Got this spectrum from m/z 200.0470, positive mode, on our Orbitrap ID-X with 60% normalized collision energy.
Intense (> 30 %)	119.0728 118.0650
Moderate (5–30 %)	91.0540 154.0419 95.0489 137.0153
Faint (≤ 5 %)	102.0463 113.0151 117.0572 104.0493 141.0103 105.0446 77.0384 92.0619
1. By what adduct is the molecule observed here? [M+H]+
2. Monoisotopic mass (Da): 199.0400
3. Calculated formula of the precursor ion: C9H11ClNO2+
4. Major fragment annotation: 154.0419 C8H9ClN+; 137.0153 C8H6Cl+; 119.0728 C8H9N+; 118.0650 C8H8N+; 113.0151 C6H6Cl+; 102.0463 C8H6+; 91.0540 C7H7+
5. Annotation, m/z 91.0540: C7H7+
6. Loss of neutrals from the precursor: CH2O2 (formic acid (or H2O + CO)) to 154.0419
7. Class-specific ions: 91.0540 = benzyl/tropylium
8. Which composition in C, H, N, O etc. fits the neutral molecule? C9H10ClNO2
9. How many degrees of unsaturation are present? 5
10. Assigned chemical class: Amino acids, peptides, and analogues
11. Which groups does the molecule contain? carboxylic acid; primary amine; benzene ring; aryl chloride
12. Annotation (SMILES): NC(Cc1ccc(Cl)cc1)C(=O)O
13. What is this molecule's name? Fenclonine
